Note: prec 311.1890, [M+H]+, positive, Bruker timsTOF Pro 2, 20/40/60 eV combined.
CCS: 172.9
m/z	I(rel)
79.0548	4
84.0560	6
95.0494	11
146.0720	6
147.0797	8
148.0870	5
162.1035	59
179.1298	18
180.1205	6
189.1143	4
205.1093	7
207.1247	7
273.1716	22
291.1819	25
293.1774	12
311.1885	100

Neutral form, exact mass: 310.1805. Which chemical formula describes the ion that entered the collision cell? C15H24FN4O2+. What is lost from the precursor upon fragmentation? H2O (water) to 293.1774, FH (hydrogen fluoride) to 291.1819. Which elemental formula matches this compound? C15H23FN4O2. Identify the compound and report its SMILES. Cn1cnnc1C1CC(O)C(CNC(=O)C2(F)CCCC2)C1.
